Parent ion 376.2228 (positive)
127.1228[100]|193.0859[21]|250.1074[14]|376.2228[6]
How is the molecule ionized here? [M+H]+
What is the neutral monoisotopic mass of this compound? 375.2158
Candidate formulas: C18H31F2N3OS (-0.2 ppm), C20H29N3O4 (-0.8 ppm), C16H33F3NO3P (+1.4 ppm); 22 CHNOPSFCl formulas within 5 ppm
Which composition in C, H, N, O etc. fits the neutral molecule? C20H29N3O4
Assign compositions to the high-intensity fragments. 250.1074 C13H16NO4+; 193.0859 C11H13O3+; 127.1228 C7H15N2+
Structure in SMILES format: CCOc1ccc(C(=O)NCC(=O)N2CCN3CCCC3C2)cc1OCC
Which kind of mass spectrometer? Orbitrap ID-X
Which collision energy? NCE 20%
